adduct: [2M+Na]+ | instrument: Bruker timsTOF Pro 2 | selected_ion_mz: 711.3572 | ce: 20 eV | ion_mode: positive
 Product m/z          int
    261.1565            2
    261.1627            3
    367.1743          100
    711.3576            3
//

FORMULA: C18H24N4O3
FRAGMENTS: 367.1743 C18H24N4NaO3+
SMILES: Cc1cccc(OC(C)C(=O)N2CCN(Cc3noc(C)n3)CC2)c1
